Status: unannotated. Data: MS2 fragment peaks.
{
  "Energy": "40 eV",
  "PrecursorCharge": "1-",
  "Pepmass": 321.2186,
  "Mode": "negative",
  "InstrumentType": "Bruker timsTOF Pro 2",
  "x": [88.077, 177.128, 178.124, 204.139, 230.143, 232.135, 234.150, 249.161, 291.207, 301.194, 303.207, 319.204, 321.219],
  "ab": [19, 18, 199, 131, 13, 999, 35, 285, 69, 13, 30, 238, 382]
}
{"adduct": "[M-H]-", "neutral_mass": "322.2256", "precursor_ion": "C18H29N2O3-", "fragments": "291.207 C17H27N2O2-, 249.161 C14H21N2O2-, 232.135 C14H18NO2-, 204.139 C13H18NO-, 178.124 C11H16NO-", "neutral_losses": "CH2O (formaldehyde) to 291.207", "formula": "C18H30N2O3", "rdbe": "5", "groups": "amide; alcohol", "smiles": "O=C(NC(C)C(=O)NC(C)(C)CO)C12CC3CC(CC(C3)C1)C2"}
